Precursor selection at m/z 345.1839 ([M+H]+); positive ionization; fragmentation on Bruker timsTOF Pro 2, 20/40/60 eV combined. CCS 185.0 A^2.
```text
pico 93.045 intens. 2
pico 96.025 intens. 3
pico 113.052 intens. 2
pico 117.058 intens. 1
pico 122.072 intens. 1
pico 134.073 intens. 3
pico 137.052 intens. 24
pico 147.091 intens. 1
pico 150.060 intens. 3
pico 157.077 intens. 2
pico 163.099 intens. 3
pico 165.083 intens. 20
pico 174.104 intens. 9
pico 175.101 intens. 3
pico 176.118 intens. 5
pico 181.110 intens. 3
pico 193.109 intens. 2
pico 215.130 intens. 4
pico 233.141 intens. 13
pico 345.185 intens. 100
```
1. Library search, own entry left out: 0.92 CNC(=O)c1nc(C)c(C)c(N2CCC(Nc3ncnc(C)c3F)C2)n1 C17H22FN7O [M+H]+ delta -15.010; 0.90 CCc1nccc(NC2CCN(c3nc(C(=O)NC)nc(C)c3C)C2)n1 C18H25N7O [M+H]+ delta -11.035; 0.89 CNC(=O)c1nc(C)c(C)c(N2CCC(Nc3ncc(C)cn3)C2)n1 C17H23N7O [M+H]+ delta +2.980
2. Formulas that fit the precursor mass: C19H24F4O (+0.9 ppm), C17H21FN6O (+1.6 ppm), C16H25F5O2 (-2.5 ppm), C18H30Cl2N2 (-5.8 ppm), C17H26F2N2OS (+9.4 ppm); 51 CHNOPSFCl formulas within 10 ppm
3. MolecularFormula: C17H21FN6O
4. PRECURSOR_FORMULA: C17H22FN6O+
5. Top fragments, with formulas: 233.141 C12H17N4O+, 215.130 C12H15N4+, 165.083 C9H10FN2+, 137.052 C7H6FN2+, 96.025 C5H3FN+
6. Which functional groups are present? amide; pyridine; pyrrolidine; pyrimidine; aryl fluoride
7. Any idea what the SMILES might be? CNC(=O)c1nc(C)c(C)c(N2CCC(Nc3ncccc3F)C2)n1
